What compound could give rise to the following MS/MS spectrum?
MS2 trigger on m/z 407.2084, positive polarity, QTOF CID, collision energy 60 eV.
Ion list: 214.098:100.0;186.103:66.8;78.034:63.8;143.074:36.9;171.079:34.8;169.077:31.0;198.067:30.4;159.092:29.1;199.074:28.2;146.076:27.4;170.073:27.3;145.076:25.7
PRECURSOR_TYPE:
[M+H]+
Write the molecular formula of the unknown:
C23H26N4O3
Compound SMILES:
COc1cc2c(cc1OC)CN(C(=O)c1cnn(-c3ccccn3)c1C(C)C)CC2
